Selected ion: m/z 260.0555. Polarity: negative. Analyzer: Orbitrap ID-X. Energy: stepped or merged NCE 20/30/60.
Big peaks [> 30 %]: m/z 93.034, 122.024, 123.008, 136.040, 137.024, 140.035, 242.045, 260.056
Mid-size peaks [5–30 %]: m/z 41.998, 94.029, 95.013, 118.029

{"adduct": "[M-H]-", "neutral_losses": "H2O (water) to 242.045", "formula": "C13H11NO5", "rdbe": "9", "smiles": "O=C(NC1=CC(=O)C2OC2C1O)c1ccccc1O", "name": "(+)-DHMEQ"}
